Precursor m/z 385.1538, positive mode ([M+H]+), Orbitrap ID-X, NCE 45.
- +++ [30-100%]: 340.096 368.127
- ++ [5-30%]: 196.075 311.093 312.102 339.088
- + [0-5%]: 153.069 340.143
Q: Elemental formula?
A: C24H20N2O3
Q: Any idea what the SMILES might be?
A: CCOc1cccc2cc(C(N)=O)c(=Nc3ccc(-c4ccccc4)cc3)oc12
